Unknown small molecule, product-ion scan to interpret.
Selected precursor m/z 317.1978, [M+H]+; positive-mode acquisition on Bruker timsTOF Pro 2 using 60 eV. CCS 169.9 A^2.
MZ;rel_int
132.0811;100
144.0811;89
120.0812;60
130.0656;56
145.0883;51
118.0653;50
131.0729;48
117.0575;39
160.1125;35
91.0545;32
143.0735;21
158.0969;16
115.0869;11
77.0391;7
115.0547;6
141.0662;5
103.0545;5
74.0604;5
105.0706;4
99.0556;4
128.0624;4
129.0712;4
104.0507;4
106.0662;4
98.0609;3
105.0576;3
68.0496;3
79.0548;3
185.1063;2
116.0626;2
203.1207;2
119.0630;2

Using [M+H]+, the arithmetic 317.1978 - 1.0073 gives 316.1905 Da for M.
Got 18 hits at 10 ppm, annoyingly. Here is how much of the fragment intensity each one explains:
C17H24N4O2 +1.9 ppm, 90%
C10H21FN10O +6.8 ppm, 76%
C12H22F2N8 -9.6 ppm, 69%
Going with C17H24N4O2 here - most fragments fit it, +1.9 ppm off, RDBE 8.
How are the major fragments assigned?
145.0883 C10H11N+, loss of C7H14N3O2
144.0811 C10H10N+, loss of C7H15N3O2
132.0811 C9H10N+, loss of C8H15N3O2
130.0656 C9H8N+, loss of C8H17N3O2
120.0812 C8H10N+, loss of C9H15N3O2
Explained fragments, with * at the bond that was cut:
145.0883 *C1CCN(C)c2ccccc21
144.0811 *C1CCN(C)c2ccccc21
130.0656 *C1CCN(*)c2ccccc21
120.0812 *CN(C)c1ccccc1*
Match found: C17H24N4O2 / N1(C(=O)NCC2CCN(C)c3ccccc32)CC(NC(C)=O)C1
